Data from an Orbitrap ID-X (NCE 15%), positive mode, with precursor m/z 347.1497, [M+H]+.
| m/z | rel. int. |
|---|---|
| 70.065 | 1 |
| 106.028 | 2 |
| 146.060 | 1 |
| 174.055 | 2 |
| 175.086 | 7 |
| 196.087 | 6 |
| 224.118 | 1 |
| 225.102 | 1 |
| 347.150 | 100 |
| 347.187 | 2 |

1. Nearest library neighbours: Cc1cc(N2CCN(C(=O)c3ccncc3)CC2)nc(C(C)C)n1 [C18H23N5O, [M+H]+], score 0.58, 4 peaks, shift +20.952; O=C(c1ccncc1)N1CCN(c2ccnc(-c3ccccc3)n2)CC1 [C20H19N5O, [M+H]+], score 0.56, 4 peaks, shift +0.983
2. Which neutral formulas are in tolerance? C20H18N4O2 (-1.6 ppm), C14H23ClF4N2O (-3.1 ppm), C9H20F2N6O6 (+3.4 ppm), C13H24F2O8 (-4.3 ppm); 38 CHNOPSFCl formulas within 5 ppm
3. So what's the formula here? C20H18N4O2
4. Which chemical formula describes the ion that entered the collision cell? C20H19N4O2+
5. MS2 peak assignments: 196.087 C12H10N3+, 175.086 C10H11N2O+
6. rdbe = 14
7. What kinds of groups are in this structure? amide, benzene ring, pyridine, pyrrolidine
8. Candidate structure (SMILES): O=C(NC1CCN(C(=O)c2ccncc2)C1)c1ccc2ccccc2n1
